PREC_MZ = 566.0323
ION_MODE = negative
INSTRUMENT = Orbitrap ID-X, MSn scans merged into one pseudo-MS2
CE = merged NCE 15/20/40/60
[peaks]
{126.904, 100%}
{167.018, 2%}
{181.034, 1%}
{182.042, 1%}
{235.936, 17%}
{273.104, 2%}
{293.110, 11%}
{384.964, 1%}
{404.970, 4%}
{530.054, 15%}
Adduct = [M+Cl]-
Neutral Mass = 531.0631
Formula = C21H21F3IN3O2
Rdbe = 11
Class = Benzenoids > Benzene and substituted derivatives > Benzoic acids and derivatives
Name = Cobimetinib
Smiles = O=C(c1ccc(F)c(F)c1Nc1ccc(I)cc1F)N1CC(O)(C2CCCCN2)C1
